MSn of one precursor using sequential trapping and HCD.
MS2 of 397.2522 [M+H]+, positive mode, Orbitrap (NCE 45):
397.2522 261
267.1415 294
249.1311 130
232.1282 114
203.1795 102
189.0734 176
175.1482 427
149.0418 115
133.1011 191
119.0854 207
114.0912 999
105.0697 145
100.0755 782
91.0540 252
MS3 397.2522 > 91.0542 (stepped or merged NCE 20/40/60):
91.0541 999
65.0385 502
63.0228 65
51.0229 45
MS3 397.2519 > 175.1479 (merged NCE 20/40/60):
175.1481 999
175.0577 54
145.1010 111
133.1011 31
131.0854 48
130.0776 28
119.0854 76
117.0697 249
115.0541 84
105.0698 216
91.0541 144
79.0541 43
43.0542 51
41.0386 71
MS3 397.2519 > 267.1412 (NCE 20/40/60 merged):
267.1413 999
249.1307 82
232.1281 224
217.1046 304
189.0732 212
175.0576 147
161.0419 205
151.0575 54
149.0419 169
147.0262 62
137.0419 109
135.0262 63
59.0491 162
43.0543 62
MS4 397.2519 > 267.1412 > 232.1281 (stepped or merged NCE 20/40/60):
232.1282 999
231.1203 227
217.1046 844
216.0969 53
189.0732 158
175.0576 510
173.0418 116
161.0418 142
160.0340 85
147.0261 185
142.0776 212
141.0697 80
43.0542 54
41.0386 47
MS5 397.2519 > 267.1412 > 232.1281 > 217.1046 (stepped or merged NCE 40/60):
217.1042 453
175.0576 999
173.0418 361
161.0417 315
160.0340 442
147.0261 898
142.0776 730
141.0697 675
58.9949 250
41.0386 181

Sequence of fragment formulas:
C21H37N2O3S+ -(C6H14N2O)-> C15H23O2S+ -(H3O2)-> C15H20S+ -(CH3)-> C14H17S+
1. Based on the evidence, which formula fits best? C21H36N2O3S
2. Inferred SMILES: CC(C)c1cc(C(C)C)c(S(=O)(=O)NCCN2CCOCC2)c(C(C)C)c1
